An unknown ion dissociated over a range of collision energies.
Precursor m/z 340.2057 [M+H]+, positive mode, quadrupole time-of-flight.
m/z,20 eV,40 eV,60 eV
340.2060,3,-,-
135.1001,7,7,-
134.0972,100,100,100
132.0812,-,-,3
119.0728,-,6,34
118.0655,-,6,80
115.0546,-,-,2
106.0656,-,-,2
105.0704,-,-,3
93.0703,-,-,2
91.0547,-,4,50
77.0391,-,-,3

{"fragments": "134.0972 C9H12N+, 119.0728 C8H9N+, 118.0655 C8H8N+, 91.0547 C7H7+", "formula": "C17H29N3O2S", "smiles": "CCCS(=O)(=O)NC1CCN(Cc2ccccc2N(C)C)CC1"}
